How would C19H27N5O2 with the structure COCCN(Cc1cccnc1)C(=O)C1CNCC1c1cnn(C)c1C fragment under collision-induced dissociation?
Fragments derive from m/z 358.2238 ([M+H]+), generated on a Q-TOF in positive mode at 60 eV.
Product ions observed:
peak_mz|Abund
80.050|10
92.050|27
94.066|49
95.061|4
107.060|6
109.077|100
121.077|18
123.092|28
135.092|9
138.103|20
150.103|13
163.087|4
Collision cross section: 189.5
